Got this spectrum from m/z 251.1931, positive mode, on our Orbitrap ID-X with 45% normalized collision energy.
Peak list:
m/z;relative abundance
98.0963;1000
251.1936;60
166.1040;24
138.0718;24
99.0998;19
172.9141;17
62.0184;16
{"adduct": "[M+H-2H2O]+", "precursor_ion": "C13H24BN2O2+", "fragments": "98.0963 C6H12N+", "formula": "C13H27BN2O4", "rdbe": "2", "smiles": "NC(CCCCB(O)O)(CCN1CCCCC1)C(=O)O", "name": "Arginase inhibitor 1"}
